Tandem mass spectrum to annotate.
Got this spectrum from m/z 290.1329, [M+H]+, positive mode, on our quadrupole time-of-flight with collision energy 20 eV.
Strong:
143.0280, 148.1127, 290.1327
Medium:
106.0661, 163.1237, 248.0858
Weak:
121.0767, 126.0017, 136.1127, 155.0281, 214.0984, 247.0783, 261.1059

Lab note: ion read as [M+H]+, so M = 290.1329 - 1.0073 = 289.1256 Da.
Taking C15H19N3OS from the 26 candidates at 10 ppm (+2.6 ppm error, RDBE 8).
Assign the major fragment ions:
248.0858 C12H14N3OS+, loss of propene (C3H6)
247.0783 C12H13N3OS+, loss of C3H7
163.1237 C10H15N2+, loss of C5H5NOS
155.0281 C6H7N2OS+, loss of C9H13N
148.1127 C10H14N+, loss of C5H6N2OS
143.0280 C5H7N2OS+, loss of C10H13N
126.0017 C5H4NOS+, loss of C10H16N2
106.0661 C7H8N+, loss of C8H12N2OS
Explained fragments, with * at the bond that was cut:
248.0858 *Nc1ccc(CNC(=O)c2csnc2C)cc1
247.0783 *Nc1ccc(CNC(=O)c2csnc2C)cc1
163.1237 *NCc1ccc(NCCC)cc1
155.0281 *CNC(=O)c1csnc1C
Note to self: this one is c1snc(C)c1C(=O)NCc1ccc(NCCC)cc1, C15H19N3OS.
